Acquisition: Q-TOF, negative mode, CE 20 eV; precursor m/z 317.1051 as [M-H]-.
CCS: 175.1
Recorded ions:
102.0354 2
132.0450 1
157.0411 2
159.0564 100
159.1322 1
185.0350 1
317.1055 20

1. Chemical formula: C18H14N4O2
2. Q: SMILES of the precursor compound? Cc1ccc(C#N)cc1NC(=O)Cc1n[nH]c(=O)c2ccccc12
